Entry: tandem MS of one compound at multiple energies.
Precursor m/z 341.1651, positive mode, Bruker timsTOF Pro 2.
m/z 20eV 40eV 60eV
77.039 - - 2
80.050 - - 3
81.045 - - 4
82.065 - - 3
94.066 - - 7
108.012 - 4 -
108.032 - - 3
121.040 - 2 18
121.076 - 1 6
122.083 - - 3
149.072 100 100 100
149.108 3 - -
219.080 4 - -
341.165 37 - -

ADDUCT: [M+H]+
FORMULA: C15H24N4O3S
NAME: N-[(1-{4H,5H,6H,7H-pyrazolo[1,5-a]pyridine-3-carbonyl}piperidin-4-yl)methyl]methanesulfonamide
SMILES: CS(=O)(=O)NCC1CCN(C(=O)c2cnn3c2CCCC3)CC1
